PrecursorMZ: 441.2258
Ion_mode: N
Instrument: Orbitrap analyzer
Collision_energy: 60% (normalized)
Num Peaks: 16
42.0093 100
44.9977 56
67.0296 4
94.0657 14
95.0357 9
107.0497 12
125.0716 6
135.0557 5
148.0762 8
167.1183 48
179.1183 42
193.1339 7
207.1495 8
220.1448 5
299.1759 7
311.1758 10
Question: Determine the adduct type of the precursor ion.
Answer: [M+HCOO]-
Question: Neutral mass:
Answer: 396.2274
Question: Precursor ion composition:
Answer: C22H29N6O4-
Question: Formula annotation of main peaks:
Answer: 311.1758 C19H23N2O2-; 207.1495 C12H19N2O-; 179.1183 C10H15N2O-; 167.1183 C9H15N2O-; 148.0762 C9H10NO-; 107.0497 C7H7O-; 95.0357 C3H3N4-; 94.0657 C6H8N-
Question: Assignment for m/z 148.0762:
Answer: C9H10NO-
Question: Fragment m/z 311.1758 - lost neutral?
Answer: C3H6N4O2
Question: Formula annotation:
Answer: C21H28N6O2
Question: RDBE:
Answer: 11
Question: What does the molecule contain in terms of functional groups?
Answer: amide; benzene ring; piperidine
Question: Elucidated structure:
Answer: O=C(NC1CCN(C(=O)CCc2ccccc2)CC1)C1CCc2nnnn2CC1
